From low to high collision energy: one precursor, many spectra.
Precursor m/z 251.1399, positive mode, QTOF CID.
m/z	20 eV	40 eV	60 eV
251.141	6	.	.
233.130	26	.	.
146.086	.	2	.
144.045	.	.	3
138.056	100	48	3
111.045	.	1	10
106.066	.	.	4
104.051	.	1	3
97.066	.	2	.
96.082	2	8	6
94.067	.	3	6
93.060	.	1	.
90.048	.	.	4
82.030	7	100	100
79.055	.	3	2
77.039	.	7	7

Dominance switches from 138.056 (C7H8NO2+) to 82.030 (C4H4NO+) across the collision energy range.
Ion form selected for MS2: [M+H]+. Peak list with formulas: 233.130 C13H17N2O2+, 138.056 C7H8NO2+, 111.045 C6H7O2+, 82.030 C4H4NO+. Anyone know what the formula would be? C13H18N2O3. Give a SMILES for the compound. CCc1onc(C)c1C(=O)N1CC(O)C2(CC2)C1.
